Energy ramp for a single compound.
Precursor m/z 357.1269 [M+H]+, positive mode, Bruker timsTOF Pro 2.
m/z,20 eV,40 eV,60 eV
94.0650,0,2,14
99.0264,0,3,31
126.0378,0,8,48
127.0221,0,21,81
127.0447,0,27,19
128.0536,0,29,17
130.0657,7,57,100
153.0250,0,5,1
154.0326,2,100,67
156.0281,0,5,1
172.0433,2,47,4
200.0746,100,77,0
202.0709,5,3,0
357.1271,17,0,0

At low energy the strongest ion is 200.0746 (C9H14NO2S+), but at high energy 130.0657 (C9H8N+) outgrows it.
Question: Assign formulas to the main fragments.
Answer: 200.0746 C9H14NO2S+; 172.0433 C7H10NO2S+; 154.0326 C7H8NOS+; 130.0657 C9H8N+; 128.0536 C6H10NS+; 127.0447 C6H9NS+; 127.0221 C6H7OS+; 126.0378 C6H8NS+
Question: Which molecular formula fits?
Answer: C19H20N2O3S
Question: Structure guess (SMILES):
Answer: CCOC(=O)c1c(NC(=O)Cc2c[nH]c3ccccc23)sc(C)c1C
